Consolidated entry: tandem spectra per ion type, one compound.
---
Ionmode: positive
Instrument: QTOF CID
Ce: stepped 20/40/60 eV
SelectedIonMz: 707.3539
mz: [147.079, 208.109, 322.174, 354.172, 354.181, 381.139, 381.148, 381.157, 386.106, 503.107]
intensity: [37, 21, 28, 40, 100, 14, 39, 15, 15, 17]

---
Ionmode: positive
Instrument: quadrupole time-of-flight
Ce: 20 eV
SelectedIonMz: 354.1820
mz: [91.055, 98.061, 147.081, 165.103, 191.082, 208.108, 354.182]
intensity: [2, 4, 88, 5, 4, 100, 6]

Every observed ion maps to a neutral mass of 353.1733 from 707.3539 as [2M+H]+; 353.1747 from 354.1820 as [M+H]+.
FORMULA: C20H23N3O3
FRAGMENTS: from the [2M+H]+ precursor, 354.181 C20H24N3O3+; 208.109 C10H14N3O2+; 147.079 C10H11O+
SMILES: O=C(NC1CCCOc2ccccc21)c1c[nH]c(C(=O)N2CCCC2)c1
